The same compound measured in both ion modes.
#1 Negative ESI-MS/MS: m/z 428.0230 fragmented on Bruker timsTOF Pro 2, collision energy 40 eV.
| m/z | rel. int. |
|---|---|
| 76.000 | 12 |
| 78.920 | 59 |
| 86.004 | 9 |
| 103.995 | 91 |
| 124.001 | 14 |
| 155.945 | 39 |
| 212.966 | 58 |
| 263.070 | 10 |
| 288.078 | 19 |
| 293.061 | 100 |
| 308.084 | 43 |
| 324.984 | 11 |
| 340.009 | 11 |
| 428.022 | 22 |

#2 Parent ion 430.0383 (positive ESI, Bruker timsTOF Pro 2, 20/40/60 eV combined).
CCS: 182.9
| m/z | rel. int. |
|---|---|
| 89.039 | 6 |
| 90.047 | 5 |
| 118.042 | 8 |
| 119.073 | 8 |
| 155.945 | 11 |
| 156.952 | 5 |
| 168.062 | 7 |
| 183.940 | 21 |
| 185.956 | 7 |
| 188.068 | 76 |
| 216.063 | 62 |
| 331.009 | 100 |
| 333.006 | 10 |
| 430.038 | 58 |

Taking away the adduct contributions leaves 429.0303 from 428.0230 as [M-H]-, 429.0310 from 430.0383 as [M+H]+.
Which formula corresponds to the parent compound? C17H15BrF3N3O2. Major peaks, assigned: from the [M+H]+ precursor, 331.009 C15H12BrN2O2+; 216.063 C10H9F3NO+; 188.068 C9H9F3N+; 183.940 C6H3BrNO+; 155.945 C5H3BrN+. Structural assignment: FC(F)(F)CNC(=O)c1ccc(CN(C)C(=O)c2cncc(Br)c2)cc1.
